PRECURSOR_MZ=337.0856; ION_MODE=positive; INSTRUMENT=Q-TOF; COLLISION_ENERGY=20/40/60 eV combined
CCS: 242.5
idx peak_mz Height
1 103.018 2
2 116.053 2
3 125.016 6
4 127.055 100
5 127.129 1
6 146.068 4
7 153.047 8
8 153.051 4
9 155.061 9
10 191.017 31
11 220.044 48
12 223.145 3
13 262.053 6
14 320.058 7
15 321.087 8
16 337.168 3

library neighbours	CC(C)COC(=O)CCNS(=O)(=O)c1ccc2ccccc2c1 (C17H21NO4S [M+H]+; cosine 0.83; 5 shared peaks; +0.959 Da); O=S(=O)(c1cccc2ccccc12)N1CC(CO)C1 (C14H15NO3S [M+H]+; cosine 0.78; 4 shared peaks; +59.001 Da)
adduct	[M+H]+
candidate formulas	C10H15Cl2FN8 (+0.7 ppm), C15H16N2O5S (+1.0 ppm), C14H18ClFO6 (+2.2 ppm), C12H14F2N2O7 (+4.2 ppm), C11H7F3N10 (-7.1 ppm); 102 CHNOPSFCl formulas within 10 ppm
formula	C15H16N2O5S
fragments	320.058 C15H14NO5S+; 262.053 C13H12NO3S+; 220.044 C11H10NO2S+; 191.017 C10H7O2S+; 127.055 C10H7+
groups	ester, amide, sulfonamide, benzene ring
smiles	NC(=O)COC(=O)CCNS(=O)(=O)c1ccc2ccccc2c1
